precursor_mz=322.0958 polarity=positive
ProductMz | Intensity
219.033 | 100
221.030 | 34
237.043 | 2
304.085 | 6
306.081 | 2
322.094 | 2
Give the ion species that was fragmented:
[M+H]+
Molecule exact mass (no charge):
321.0880
Formula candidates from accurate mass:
C15H16ClN3O3 (+1.6 ppm), C12H20Cl2F3NO (+3.5 ppm), C9H17F2NO9 (+4.3 ppm), C10H16ClF4N3O2 (+5.6 ppm), C10H13F6N3O2 (-8.3 ppm); 68 CHNOPSFCl formulas within 10 ppm
Formula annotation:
C15H16ClN3O3
What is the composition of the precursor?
C15H17ClN3O3+
Structure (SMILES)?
CC(CNC(=O)c1cn(C)nc1-c1ccccc1Cl)C(=O)O
Name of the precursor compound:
3-{[3-(2-chlorophenyl)-1-methyl-1H-pyrazol-4-yl]formamido}-2-methylpropanoic acid
Instrument:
Bruker timsTOF Pro 2
Energy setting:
20 eV
CCS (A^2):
168.3
